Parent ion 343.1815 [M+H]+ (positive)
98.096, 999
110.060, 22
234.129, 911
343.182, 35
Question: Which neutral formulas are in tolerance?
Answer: C13H31N2O4PS (0.0 ppm), C20H23FN2O2 (-0.4 ppm), C10H21F3N8O2 (+0.8 ppm), C13H20F2N8O (+4.1 ppm); 23 CHNOPSFCl formulas within 5 ppm
Question: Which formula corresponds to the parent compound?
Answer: C20H23FN2O2
Question: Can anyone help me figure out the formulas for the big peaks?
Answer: 234.129 C14H17FNO+, 98.096 C6H12N+
Question: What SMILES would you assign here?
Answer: C1CC(COc2ncccc2C)CCN1C(=O)Cc1ccc(F)cc1
Question: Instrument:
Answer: Orbitrap ID-X
Question: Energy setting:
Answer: NCE 20
